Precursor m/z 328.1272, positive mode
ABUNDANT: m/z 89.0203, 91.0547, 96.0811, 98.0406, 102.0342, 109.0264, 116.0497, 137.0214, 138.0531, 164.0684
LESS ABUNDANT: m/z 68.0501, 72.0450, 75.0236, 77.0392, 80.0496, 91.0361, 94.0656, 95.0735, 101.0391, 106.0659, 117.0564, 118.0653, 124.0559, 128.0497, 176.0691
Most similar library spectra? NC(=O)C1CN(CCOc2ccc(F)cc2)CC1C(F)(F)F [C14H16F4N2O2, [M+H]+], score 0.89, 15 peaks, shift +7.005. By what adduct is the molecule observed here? [M+H]+. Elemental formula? C15H16F3N3O2. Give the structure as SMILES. N1(CCOc2cccc(C#N)c2)CC(C(N)=O)C(C(F)(F)F)C1. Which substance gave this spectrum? (3S,4S)-1-[2-(3-cyanophenoxy)ethyl]-4-(trifluoromethyl)pyrrolidine-3-carboxamide. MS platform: Bruker timsTOF Pro 2. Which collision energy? 60 eV. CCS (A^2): 176.8.
